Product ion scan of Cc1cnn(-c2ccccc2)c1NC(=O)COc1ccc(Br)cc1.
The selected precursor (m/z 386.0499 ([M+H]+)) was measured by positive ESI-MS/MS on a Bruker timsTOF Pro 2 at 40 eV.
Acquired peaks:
(93.058, 4),(96.056, 28),(97.064, 100),(106.066, 8),(118.042, 5),(124.051, 36),(130.066, 7),(131.073, 4),(145.077, 12),(157.077, 6),(159.092, 10),(169.076, 4),(172.088, 36),(174.103, 18),(184.960, 5),(186.103, 51),(187.088, 7),(200.083, 15),(214.098, 8),(386.050, 6)
